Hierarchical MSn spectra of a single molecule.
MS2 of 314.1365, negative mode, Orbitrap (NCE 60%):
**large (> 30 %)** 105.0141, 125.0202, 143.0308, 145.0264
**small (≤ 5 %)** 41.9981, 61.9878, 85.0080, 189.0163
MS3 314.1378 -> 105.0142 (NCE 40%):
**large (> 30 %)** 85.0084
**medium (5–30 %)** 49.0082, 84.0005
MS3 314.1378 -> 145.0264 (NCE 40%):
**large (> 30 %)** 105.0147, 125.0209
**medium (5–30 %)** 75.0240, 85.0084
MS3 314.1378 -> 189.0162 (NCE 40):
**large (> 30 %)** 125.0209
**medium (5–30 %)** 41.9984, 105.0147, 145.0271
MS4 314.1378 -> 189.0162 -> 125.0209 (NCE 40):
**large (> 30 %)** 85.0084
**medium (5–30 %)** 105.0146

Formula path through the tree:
C16H19F3NO2- -(C9H17F2NO2)-> C7H2F-
C16H19F3NO2- -(C9H15NO2)-> C7H4F3-
Question: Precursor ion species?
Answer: [M-H]-
Question: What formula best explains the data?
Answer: C16H20F3NO2
Question: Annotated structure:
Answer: CC(C)(NC(=O)c1ccc(C(F)F)c(F)c1)C1CCOCC1
